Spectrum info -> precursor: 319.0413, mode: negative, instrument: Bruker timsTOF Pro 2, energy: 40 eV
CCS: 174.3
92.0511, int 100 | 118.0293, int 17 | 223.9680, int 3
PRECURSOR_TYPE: [M-H]-. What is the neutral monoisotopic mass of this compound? 320.0483. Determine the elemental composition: C16H14Cl2N2O. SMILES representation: O=C(Cc1cccnc1)NC1(c2ccc(Cl)c(Cl)c2)CC1.
